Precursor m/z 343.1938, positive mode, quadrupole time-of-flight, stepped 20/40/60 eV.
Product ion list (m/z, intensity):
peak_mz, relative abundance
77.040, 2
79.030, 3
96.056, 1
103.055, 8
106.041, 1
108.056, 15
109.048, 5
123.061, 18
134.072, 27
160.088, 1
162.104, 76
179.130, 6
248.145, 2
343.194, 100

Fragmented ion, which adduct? [M+H]+
Q: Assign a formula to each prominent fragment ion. 123.061 C8H8F+
Molecular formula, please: C19H23FN4O
List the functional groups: amide, aniline nitrogen, benzene ring, piperidine, pyrimidine, aryl fluoride
Enter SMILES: CC(CC(=O)NC1CCCN(c2ncccn2)C1)c1cccc(F)c1
Name: 3-(3-fluorophenyl)-N-[1-(pyrimidin-2-yl)piperidin-3-yl]butanamide
